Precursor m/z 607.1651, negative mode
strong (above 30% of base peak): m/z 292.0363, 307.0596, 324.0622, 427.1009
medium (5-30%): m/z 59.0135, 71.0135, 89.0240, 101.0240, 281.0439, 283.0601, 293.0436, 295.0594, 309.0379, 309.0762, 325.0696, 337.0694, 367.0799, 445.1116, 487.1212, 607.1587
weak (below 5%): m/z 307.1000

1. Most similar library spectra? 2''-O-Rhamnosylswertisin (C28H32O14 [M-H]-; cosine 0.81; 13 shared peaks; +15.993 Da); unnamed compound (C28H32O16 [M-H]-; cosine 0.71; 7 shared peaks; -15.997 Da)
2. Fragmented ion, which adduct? [M-H]-
3. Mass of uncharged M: 608.1741
4. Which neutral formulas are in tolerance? C26H31F3O13 (+1.2 ppm), C25H36Cl2F2N6OS2 (-2.2 ppm), C28H32O15 (-2.9 ppm), C16H31F2N10O9PS (+3.6 ppm); 471 CHNOPSFCl formulas within 5 ppm
5. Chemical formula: C28H32O15
6. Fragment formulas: 427.1009 C22H19O9-, 325.0696 C18H13O6-, 324.0622 C18H12O6-, 307.0596 C18H11O5-, 292.0363 C17H8O5-
7. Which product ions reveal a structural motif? 59.0135 = acetate or sugar cross-ring ion
8. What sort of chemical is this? Flavonoids / Flavonoid glycosides
9. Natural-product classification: Shikimates and Phenylpropanoids > Flavonoids > Flavones
10. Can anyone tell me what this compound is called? Spinosin
11. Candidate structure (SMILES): COc1cc2oc(-c3ccc(O)cc3)cc(=O)c2c(O)c1C1OC(CO)C(O)C(O)C1OC1OC(CO)C(O)C(O)C1O
12. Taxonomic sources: Ziziphus jujuba, Ziziphus spina-christi
13. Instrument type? Orbitrap ID-X
14. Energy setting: NCE 45
